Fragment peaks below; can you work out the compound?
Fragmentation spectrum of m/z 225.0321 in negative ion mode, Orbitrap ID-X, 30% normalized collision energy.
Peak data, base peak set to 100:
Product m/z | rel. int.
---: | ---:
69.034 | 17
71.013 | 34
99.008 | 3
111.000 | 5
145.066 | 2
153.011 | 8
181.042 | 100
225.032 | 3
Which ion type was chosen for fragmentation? [M-H]-. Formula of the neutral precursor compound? C11H11ClO3. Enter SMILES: O=C(O)C1CC(O)(c2cccc(Cl)c2)C1. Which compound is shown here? 3-(3-chlorophenyl)-3-hydroxycyclobutane-1-carboxylic acid.
